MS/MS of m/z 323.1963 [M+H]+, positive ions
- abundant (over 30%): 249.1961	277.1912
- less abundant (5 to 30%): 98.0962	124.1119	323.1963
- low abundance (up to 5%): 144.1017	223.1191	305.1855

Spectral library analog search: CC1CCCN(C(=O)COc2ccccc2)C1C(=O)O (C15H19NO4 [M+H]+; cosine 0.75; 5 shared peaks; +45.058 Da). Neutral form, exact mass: 322.1893. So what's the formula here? C17H26N2O4. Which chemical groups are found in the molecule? carboxylic acid; lactam; piperazine; pyrrolidine. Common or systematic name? Perindoprilat Lactam A. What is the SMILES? CCCC(C(=O)O)N1C(=O)C2CC3CCCCC3N2C(=O)C1C. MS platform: Orbitrap ID-X. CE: 30% (normalized).
